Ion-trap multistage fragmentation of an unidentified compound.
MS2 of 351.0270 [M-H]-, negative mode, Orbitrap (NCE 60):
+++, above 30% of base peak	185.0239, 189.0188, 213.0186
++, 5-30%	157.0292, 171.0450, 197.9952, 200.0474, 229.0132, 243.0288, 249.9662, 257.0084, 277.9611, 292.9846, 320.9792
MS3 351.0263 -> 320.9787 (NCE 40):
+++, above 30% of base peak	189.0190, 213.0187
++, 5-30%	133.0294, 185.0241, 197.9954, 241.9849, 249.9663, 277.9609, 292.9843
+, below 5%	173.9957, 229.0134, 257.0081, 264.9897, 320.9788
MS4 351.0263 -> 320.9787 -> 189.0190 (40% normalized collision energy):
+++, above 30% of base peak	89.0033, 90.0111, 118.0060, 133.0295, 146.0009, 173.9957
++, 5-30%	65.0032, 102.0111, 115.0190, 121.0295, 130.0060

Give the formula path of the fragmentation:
C16H12ClO7- -(C2H6)-> C14H6ClO7- -(C4HClO3)-> C10H5O4-
1. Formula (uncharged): C16H13ClO7
2. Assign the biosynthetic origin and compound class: Shikimates and Phenylpropanoids; Coumarins
3. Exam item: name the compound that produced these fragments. (1R)-2-chloro-1,7-dihydroxy-3,9-dimethoxy-1-methylbenzo[c]chromene-4,6-dione
4. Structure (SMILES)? COC1=C(Cl)C(C)(O)c2c(oc(=O)c3c(O)cc(OC)cc23)C1=O
